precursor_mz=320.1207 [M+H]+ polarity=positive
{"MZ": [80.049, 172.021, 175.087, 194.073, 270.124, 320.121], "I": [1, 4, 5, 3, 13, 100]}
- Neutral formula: C16H15F2N3O2
- Fragment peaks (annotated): 270.124 C15H16N3O2+, 175.087 C10H11N2O+, 172.021 C7H4F2NO2+
- What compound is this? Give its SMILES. O=C(c1ccc(OC(F)F)nc1)N1CCCC1c1ccncc1
- Instrument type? Orbitrap ID-X
- Energy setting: 20% (normalized)
